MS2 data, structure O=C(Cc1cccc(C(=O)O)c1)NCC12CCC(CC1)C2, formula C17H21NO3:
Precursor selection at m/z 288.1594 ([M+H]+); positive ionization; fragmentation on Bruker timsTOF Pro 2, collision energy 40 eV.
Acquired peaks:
67.0541(13%)
79.0546(24%)
81.0700(28%)
91.0542(12%)
107.0861(20%)
109.1014(100%)
124.1123(24%)
270.1495(54%)
Collision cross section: 173.0
